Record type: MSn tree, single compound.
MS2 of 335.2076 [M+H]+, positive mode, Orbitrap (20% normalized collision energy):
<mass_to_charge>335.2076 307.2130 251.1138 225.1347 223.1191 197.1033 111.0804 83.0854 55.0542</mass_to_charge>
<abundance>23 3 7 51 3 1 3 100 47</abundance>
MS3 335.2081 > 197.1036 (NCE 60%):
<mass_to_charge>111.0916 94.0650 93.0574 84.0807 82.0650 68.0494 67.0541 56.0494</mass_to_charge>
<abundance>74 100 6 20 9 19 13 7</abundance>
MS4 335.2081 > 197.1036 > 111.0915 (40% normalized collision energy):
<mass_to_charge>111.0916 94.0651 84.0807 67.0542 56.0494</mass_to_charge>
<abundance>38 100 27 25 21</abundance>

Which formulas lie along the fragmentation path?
C17H27N4O3+ -(C9H14O)-> C8H13N4O2+
Top-ranked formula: C17H26N4O3
Elucidated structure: C=CC(C)(CC)C(=O)N1CCC(c2nc(C(=O)OCC)n[nH]2)CC1
